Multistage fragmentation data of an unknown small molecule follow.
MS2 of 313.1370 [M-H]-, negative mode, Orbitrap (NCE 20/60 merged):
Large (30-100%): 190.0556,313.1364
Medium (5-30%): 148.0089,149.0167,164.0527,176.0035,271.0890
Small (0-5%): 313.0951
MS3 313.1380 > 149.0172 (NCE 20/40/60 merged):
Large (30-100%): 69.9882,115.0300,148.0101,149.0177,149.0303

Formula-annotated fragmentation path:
C18H21N2OS- -(C11H16O)-> C7H5N2S-
1. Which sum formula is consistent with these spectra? C18H22N2OS
2. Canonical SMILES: c12c(sc(NC(=O)C3CC4CCC3C4)c1C#N)CC(C)CC2
